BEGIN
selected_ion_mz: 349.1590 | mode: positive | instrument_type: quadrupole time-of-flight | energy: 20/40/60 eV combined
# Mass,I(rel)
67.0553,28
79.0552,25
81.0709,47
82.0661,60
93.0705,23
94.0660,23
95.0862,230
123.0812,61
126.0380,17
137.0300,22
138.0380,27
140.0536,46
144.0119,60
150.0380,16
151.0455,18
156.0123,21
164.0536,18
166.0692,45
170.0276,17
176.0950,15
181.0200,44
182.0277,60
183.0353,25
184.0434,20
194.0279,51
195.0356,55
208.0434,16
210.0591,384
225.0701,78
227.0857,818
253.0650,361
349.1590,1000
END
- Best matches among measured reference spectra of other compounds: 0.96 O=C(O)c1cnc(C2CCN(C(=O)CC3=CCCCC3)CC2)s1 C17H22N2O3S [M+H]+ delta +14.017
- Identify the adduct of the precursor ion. [M+H]+
- Neutral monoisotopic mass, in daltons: 348.1508
- Possible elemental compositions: C18H24N2O3S (+2.8 ppm), C16H26FO5P (+4.4 ppm), C23H24OS (-8.8 ppm); 66 CHNOPSFCl formulas within 10 ppm
- Proposed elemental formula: C18H24N2O3S
- SMILES: Cc1nc(C2CCN(C(=O)CC3=CCCCC3)CC2)sc1C(=O)O
- So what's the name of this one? 2-{1-[2-(cyclohex-1-en-1-yl)acetyl]piperidin-4-yl}-4-methyl-1,3-thiazole-5-carboxylic acid
